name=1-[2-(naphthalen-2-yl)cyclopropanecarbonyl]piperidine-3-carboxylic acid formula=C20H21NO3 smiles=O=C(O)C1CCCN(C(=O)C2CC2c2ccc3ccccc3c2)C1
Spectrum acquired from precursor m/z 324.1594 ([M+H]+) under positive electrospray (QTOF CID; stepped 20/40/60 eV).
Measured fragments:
[195.0813,1.00] = C14H11O+
[167.0865,0.68] = C13H11+
[177.0705,0.58] = C14H9+
[130.0869,0.34] = C6H12NO2+
[324.1598,0.34] = C20H22NO3+
[152.0627,0.32] = C12H8+
[165.0708,0.30] = C13H9+
[176.0628,0.20] = C14H8+
[194.0736,0.12] = C14H10O+
[306.1497,0.11] = C20H20NO2+
[112.0761,0.10] = C6H10NO+
[151.0548,0.10] = C12H7+
[84.0811,0.10] = C5H10N+
[128.0686,0.04]
[278.1541,0.04] = C19H20NO+
[141.0704,0.03] = C11H9+
